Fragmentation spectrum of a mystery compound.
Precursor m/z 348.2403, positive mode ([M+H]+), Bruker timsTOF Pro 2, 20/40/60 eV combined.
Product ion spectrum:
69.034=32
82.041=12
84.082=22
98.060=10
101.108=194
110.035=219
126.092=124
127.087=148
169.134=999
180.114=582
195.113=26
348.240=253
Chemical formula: C18H29N5O2
Identify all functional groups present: amide; urea; pyrazole
Structure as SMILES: CC(C)CCn1ccc(NC(=O)N2CCCN(C(=O)C3CC3)CC2)n1
Any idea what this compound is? 4-cyclopropanecarbonyl-N-[1-(3-methylbutyl)-1H-pyrazol-3-yl]-1,4-diazepane-1-carboxamide
